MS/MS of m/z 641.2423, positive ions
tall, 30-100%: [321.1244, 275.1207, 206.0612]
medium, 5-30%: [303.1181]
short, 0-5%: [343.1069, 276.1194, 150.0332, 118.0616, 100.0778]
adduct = [2M+H]+
formula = C16H17FN2O4
name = 1-[2-fluoro-5-(2-oxopyrrolidin-1-yl)benzamido]cyclobutane-1-carboxylic acid
smiles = O=C(NC1(C(=O)O)CCC1)c1cc(N2CCCC2=O)ccc1F
instrument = Bruker timsTOF Pro 2
collision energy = stepped 20/40/60 eV
ccs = 239.7
